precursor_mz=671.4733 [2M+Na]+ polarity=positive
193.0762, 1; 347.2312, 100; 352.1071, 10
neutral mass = 324.2413
formula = C18H32N2O3
fragments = 347.2312 C18H32N2NaO3+
smiles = CCCC(=O)N1CCC(NC(=O)C(CC)OC2CCCC2)CC1
instrument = Bruker timsTOF Pro 2
collision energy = 20/40/60 eV combined
ccs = 266.0
